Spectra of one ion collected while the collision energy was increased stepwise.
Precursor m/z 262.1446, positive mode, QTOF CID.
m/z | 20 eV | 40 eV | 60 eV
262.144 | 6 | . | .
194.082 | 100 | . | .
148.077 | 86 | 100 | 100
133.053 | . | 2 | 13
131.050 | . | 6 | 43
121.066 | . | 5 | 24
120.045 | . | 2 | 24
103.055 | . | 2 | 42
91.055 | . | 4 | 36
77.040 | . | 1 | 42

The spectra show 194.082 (C10H12NO3+) as the strongest signal at low energy, with 148.077 (C9H10NO+) taking its place at high energy.
Ion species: [M+H]+. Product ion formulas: 194.082 C10H12NO3+; 148.077 C9H10NO+; 133.053 C8H7NO+; 131.050 C9H7O+; 121.066 C8H9O+; 120.045 C7H6NO+; 103.055 C8H7+; 91.055 C7H7+. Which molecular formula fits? C15H19NO3. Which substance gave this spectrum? 4-(3-methylbut-2-en-1-yl)-2,3,4,5-tetrahydro-1,4-benzoxazepine-5-carboxylic acid. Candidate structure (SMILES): CC(C)=CCN1CCOc2ccccc2C1C(=O)O.
